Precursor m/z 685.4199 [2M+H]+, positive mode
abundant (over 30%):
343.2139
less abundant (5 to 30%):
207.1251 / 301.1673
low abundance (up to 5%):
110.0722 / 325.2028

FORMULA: C19H26N4O2
PRECURSOR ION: C38H53N8O4+
SMILES: CC(C)c1ccccc1OCC(=O)N1CCC(c2nncn2C)CC1
NAME: 1-[4-(4-methyl-4H-1,2,4-triazol-3-yl)piperidin-1-yl]-2-[2-(propan-2-yl)phenoxy]ethan-1-one
INSTRUMENT: Bruker timsTOF Pro 2
COLLISION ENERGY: stepped 20/40/60 eV
CCS: 256.2
